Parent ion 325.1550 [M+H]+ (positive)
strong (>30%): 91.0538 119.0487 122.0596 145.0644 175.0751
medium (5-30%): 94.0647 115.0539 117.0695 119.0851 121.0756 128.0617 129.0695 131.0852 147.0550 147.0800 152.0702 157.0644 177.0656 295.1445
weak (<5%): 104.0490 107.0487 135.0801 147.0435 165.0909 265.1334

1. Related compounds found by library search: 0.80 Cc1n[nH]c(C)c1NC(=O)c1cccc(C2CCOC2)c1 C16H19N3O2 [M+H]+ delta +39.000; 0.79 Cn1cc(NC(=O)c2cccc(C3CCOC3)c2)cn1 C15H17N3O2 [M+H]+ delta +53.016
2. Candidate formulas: C19H20N2O3 (+1.0 ppm), C12H20N8OS (-1.1 ppm), C11H24N4O5S (+3.0 ppm), C18H25ClO3 (-4.6 ppm); 21 CHNOPSFCl formulas within 5 ppm
3. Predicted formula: C19H20N2O3
4. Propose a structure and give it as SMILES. c1c(NC(=O)c2cccc(C3CCOC3)c2)cnc2c1COCC2
5. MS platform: Orbitrap ID-X
6. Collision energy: NCE 60
